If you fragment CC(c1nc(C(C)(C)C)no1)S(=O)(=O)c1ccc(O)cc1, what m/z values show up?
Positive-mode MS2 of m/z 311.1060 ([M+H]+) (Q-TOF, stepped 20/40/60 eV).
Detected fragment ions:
311.1068=100 C14H19N2O4S+
213.0224=91
121.0650=76
156.9957=60 C6H5O3S+
154.1106=43 C8H14N2O+
93.0337=35 C6H5O+
121.0283=25
141.0009=19 C6H5O2S+
CCS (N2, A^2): 169.7
